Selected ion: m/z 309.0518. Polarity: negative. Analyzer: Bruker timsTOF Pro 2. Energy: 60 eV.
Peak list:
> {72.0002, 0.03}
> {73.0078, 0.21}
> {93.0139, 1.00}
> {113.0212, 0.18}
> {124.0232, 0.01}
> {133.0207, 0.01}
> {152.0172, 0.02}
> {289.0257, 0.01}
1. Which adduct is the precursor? [M-H]-
2. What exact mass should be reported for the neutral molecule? 310.0588
3. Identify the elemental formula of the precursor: C14H11F2N2O2S-
4. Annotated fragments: 113.0212 C6H3F2-, 93.0139 C6H2F-, 73.0078 C6H-
5. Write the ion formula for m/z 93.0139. C6H2F-
6. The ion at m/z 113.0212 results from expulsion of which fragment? C8H8N2O2S
7. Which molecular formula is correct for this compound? C14H12F2N2O2S
8. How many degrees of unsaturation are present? 9
9. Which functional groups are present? amide, benzene ring, thiophene, aryl fluoride
10. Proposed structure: Cc1sc(NC(=O)c2cc(F)ccc2F)c(C(N)=O)c1C
